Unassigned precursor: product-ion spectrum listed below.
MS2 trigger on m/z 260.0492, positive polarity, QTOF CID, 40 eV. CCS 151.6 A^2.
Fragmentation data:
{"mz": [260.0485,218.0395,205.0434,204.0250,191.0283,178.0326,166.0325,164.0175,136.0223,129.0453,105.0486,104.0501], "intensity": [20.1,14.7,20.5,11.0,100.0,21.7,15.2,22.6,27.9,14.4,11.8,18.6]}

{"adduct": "[M+H]+", "formula": "C12H9N3O2S", "groups": "thiophene; pyrimidine", "smiles": "O=c1[nH]c(-c2ccon2)nc2sc3c(c12)CCC3"}
